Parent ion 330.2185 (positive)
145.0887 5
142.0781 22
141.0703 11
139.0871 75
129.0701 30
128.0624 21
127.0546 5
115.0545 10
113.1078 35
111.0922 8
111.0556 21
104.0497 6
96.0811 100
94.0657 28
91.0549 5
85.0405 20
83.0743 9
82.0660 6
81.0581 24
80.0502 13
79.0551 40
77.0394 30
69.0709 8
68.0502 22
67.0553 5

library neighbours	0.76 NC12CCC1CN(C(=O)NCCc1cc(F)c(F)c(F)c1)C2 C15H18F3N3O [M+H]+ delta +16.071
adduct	[M+H]+
candidate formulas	C17H32NO3P (-2.3 ppm), C19H27N3O2 (+2.7 ppm), C13H29F2N3O4 (-4.2 ppm), C16H31ClF3N (+4.6 ppm), C16H31N3O2S (-7.5 ppm); 19 CHNOPSFCl formulas within 10 ppm
formula	C19H27N3O2
diagnostic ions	77.0394 = phenyl
smiles	N1CC2CCC1CN2C(=O)NCC1(CC)OCCc2ccccc21
instrument	Bruker timsTOF Pro 2
collision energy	60 eV
ccs	177.5
